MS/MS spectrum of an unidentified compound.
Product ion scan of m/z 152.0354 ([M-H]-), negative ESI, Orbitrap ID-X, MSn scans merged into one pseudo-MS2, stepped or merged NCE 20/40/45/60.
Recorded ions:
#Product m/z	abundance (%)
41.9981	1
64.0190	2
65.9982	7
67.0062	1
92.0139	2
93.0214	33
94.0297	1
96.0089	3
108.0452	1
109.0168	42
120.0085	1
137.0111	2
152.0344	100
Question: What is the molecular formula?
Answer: C7H7NO3
Question: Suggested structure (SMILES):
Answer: COC(=O)c1ccc(O)cn1
